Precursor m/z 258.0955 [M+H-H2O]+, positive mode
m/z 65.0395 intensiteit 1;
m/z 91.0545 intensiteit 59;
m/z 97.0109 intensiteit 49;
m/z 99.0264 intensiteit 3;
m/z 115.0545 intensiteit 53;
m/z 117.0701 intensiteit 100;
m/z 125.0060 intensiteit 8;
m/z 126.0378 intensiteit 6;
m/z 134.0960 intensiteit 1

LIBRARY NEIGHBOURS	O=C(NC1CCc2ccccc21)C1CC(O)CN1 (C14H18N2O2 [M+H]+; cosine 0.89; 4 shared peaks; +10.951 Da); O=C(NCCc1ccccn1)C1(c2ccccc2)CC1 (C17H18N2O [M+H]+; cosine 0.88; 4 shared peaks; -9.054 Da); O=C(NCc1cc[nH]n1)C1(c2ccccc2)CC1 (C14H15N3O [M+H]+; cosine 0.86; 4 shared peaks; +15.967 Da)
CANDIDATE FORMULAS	C6H19FN5O2PS (+2.5 ppm), C15H17NO2S (+2.9 ppm), C10H17F4NOS (+7.6 ppm); 24 CHNOPSFCl formulas within 10 ppm
FORMULA	C15H17NO2S
FRAGMENTS	117.0701 C9H9+, 115.0545 C9H7+, 91.0545 C7H7+
DIAGNOSTIC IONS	91.0545 = benzyl/tropylium
SMILES	O=C(Cc1cccs1)NCC(O)Cc1ccccc1
INSTRUMENT	Bruker timsTOF Pro 2
COLLISION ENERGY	40 eV
CCS	155.2
